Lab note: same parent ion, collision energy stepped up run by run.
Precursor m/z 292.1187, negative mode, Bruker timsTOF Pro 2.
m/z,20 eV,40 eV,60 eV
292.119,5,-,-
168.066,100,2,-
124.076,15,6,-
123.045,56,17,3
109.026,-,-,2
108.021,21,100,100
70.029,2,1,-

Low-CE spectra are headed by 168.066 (C8H10NO3-); high-CE spectra are headed by 108.021 (C6H4O2-).
Question: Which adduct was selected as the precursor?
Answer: [M-H]-
Question: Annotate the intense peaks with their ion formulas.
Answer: 168.066 C8H10NO3-, 124.076 C7H10NO-, 123.045 C7H7O2-, 108.021 C6H4O2-
Question: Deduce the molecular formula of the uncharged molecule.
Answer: C15H19NO5
Question: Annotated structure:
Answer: c1ccc(OCCC(=O)N2CCC(C(=O)O)C2)c(OC)c1
Question: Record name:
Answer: 1-[3-(2-methoxyphenoxy)propanoyl]pyrrolidine-3-carboxylic acid
